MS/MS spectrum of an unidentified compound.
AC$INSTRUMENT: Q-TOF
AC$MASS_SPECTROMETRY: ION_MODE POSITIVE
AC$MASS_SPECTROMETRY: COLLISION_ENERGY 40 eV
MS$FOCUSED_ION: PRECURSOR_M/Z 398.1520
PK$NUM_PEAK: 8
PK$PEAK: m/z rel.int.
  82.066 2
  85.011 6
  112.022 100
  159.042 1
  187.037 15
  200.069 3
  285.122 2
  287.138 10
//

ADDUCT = [M+H]+
FORMULA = C19H22F3N3OS
SMILES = Cc1ccc(C(=O)N(Cc2scnc2C)CC2CCNC2)cc1C(F)(F)F
